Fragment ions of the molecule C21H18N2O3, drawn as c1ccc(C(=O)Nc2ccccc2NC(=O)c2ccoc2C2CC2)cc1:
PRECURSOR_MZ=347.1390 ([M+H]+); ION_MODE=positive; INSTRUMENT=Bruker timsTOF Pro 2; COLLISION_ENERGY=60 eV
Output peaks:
77.0389; 999 (C6H5+) | 79.0546; 527 (C6H7+) | 105.0340; 41 (C7H5O+) | 107.0495; 444 (C7H7O+) | 135.0443; 35 (C8H7O2+)
